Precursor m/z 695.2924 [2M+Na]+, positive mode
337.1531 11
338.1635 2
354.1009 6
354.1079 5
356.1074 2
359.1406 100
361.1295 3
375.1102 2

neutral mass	336.1508
formula	C17H24N2O3S
instrument	Bruker timsTOF Pro 2
collision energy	20 eV
ccs	254.8
